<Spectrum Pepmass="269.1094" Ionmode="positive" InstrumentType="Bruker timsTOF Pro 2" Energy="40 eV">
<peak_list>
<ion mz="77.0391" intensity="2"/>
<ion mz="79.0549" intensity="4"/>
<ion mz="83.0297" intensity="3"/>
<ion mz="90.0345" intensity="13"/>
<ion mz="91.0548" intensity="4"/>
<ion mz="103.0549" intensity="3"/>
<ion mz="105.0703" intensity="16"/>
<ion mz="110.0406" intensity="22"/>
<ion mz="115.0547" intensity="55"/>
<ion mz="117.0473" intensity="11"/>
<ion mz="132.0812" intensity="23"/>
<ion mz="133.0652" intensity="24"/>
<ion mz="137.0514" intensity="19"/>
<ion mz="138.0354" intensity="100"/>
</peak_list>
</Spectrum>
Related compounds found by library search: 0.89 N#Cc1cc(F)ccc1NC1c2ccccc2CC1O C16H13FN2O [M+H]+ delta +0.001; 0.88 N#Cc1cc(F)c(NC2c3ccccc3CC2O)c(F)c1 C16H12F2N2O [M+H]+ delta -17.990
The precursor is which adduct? [M+H]+
Candidate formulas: C8H15ClF2N6 (+2.4 ppm), C16H13FN2O (+3.5 ppm), C12H22Cl2O2 (+9.1 ppm); 23 CHNOPSFCl formulas within 10 ppm
So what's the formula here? C16H13FN2O
Which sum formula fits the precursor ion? C16H14FN2O+
Functional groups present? alcohol; aniline nitrogen; nitrile; benzene ring; aryl fluoride
Propose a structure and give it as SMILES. N#Cc1c(F)cccc1NC1c2ccccc2CC1O
